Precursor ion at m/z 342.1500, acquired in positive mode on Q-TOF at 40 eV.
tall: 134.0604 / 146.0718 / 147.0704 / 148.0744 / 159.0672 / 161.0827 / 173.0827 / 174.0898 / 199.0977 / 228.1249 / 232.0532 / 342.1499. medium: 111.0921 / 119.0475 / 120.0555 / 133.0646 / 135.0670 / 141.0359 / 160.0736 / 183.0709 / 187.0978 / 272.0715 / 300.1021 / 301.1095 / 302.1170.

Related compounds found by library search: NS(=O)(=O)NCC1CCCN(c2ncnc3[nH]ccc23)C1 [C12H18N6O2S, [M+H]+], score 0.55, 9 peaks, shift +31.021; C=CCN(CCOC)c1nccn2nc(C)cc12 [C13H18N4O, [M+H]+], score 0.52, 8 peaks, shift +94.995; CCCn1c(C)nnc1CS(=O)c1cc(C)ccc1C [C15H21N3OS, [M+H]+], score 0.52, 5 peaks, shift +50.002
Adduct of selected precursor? [M+H]+
What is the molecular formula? C16H19N7S
Functional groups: secondary amine, piperidine, pyrimidine
Substance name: 4-(4-cyclopropyl-5-{7H-pyrrolo[2,3-d]pyrimidin-4-ylsulfanyl}-4H-1,2,4-triazol-3-yl)piperidine
Inferred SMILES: c1nc(Sc2nnc(C3CCNCC3)n2C2CC2)c2cc[nH]c2n1
